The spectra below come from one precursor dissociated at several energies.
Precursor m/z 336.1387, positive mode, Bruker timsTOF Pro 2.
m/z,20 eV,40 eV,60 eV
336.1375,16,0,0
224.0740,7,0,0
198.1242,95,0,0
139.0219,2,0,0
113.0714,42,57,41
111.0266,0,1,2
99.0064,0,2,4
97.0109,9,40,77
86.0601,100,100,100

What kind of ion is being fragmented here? [M+H]+. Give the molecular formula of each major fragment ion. 198.1242 C9H16N3O2+; 113.0714 C5H9N2O+; 97.0109 C5H5S+; 86.0601 C4H8NO+. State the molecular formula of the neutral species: C16H21N3O3S. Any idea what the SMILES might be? CC(C)c1nnc(C2COCCN2C(=O)CCc2cccs2)o1.
